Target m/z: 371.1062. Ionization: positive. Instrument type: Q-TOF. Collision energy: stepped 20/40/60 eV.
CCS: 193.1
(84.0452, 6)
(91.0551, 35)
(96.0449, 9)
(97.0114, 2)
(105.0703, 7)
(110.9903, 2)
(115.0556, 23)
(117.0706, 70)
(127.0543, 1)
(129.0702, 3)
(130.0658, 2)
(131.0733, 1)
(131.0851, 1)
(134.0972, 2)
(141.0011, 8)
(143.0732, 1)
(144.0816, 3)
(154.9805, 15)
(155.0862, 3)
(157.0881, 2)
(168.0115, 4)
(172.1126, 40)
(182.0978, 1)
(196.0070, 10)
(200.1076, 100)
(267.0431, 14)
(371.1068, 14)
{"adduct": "[M+H]+", "formula": "C19H18N2O4S", "fragments": "200.1076 C13H14NO+; 172.1126 C12H14N+; 117.0706 C9H9+; 115.0556 C9H7+; 91.0551 C7H7+", "diagnostic_ions": "91.0551 = benzyl/tropylium", "smiles": "O=C(O)c1ccc(C(=O)NC2CC(=O)N(C3CC3c3ccccc3)C2)s1"}
